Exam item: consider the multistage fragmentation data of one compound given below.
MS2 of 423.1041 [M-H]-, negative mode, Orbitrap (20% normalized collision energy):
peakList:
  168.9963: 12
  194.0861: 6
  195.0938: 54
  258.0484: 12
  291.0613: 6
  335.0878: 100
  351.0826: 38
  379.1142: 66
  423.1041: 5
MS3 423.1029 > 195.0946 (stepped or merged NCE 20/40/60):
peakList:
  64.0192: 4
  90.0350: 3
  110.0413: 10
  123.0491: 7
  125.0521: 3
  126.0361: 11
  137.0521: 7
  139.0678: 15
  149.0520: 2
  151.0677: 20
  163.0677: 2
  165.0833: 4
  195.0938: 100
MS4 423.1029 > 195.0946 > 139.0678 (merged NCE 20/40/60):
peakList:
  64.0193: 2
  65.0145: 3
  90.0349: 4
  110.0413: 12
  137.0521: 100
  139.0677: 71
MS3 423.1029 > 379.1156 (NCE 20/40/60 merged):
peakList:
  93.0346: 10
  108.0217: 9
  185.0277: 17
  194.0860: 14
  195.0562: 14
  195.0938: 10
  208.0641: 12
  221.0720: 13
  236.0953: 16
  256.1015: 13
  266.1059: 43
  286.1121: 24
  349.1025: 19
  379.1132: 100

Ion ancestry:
C19H20FN2O6S- -(C9H8O5S)-> C10H12FN2O- -(C3H4O)-> C7H8FN2-
C19H20FN2O6S- -(CO2)-> C18H20FN2O4S-
Provide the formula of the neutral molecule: C19H21FN2O6S
Please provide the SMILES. CCOc1ccc(S(=O)(=O)Nc2cc(F)cc(N3CCOCC3)c2)cc1C(=O)O
